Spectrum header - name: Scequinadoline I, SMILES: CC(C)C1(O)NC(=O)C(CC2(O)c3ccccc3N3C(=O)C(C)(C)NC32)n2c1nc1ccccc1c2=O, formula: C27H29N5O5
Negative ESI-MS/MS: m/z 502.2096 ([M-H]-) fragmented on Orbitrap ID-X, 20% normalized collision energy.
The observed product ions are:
268.1076 = 100
484.1964 = 45
